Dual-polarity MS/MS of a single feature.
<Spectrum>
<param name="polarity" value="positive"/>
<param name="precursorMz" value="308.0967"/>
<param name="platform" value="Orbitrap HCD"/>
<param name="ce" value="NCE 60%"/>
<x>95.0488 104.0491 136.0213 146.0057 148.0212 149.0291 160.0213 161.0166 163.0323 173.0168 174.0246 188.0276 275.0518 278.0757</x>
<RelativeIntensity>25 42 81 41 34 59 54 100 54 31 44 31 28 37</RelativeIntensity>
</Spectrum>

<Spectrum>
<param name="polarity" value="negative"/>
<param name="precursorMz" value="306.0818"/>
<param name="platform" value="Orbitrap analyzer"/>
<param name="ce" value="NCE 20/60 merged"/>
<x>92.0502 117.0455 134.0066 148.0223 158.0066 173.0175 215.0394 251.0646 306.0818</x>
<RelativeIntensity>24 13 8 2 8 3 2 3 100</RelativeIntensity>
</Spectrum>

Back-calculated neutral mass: 307.0894 from 308.0967 as [M+H]+, 307.0891 from 306.0818 as [M-H]-.
Which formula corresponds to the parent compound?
C16H13N5S
Top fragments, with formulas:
from the [M+H]+ precursor, 275.0518 C16H9N3S+; 136.0213 C7H6NS+
Deduced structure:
Nc1[nH]nc(Nc2ccccc2)c1-c1nc2ccccc2s1
